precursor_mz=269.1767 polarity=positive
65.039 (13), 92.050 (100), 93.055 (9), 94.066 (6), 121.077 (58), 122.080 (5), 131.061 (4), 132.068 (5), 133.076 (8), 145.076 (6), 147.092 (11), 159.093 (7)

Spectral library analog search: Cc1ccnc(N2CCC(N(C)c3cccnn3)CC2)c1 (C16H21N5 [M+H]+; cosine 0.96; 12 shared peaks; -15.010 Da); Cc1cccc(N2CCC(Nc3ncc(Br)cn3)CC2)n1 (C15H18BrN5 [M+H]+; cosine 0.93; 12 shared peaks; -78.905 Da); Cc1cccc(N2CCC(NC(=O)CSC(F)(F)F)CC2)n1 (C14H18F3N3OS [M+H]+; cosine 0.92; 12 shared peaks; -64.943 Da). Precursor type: [M+H]+. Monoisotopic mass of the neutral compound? 268.1688. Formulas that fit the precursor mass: C16H20N4 (+2.3 ppm), C13H26F2OS (+8.1 ppm), C12H26ClFN2O (-8.7 ppm); 10 CHNOPSFCl formulas within 10 ppm. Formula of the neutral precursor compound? C16H20N4. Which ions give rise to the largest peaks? 147.092 C9H11N2+, 133.076 C8H9N2+, 121.077 C7H9N2+, 92.050 C6H6N+, 65.039 C5H5+. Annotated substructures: pyridine, piperidine. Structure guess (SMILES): c1cccc(NC2CCN(c3ccc(C)cn3)CC2)n1. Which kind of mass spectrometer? Bruker timsTOF Pro 2. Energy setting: 60 eV. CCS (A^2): 162.3.
